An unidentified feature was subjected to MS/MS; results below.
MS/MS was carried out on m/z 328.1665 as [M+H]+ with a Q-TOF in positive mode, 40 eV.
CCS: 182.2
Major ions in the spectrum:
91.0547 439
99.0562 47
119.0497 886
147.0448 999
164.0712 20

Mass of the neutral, [M+H]+ basis: 328.1665 - 1.0073 = 327.1592 Da
Tolerance 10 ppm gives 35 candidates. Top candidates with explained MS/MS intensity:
C15H22FN3O4 -0.6 ppm, 100%
C11H21N9OS +0.8 ppm, 100%
C18H21N3O3 +2.8 ppm, 100%
C13H22ClN7O +5.5 ppm, 100%
Tied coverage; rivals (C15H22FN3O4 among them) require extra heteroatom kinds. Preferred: C18H21N3O3, +2.8 ppm, RDBE 10.
My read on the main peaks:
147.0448 C9H7O2+, loss of C9H15N3O
119.0497 C8H7O+, loss of C10H15N3O2
99.0562 C4H7N2O+, loss of C14H15NO2
91.0547 C7H7+, loss of C11H15N3O3; benzyl/tropylium
Fragment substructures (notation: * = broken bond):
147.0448 *C(=O)c1ccc2c(c1)COC2
119.0497 *c1ccc2c(c1)COC2
99.0562 *Oc1cnn(C)c1
Here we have N-[(1S,2R)-2-[(1-methyl-1H-pyrazol-4-yl)oxy]cyclopentyl]-1,3-dihydro-2-benzofuran-5-carboxamide, C18H21N3O3, whose SMILES is Cn1cc(OC2CCCC2NC(=O)c2ccc3c(c2)COC3)cn1.
